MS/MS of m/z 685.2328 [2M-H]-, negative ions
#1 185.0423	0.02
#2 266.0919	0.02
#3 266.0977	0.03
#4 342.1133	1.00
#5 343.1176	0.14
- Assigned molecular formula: C14H21N3O5S
- Instrument: Bruker timsTOF Pro 2
- CE: 20 eV
- CCS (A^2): 242.7
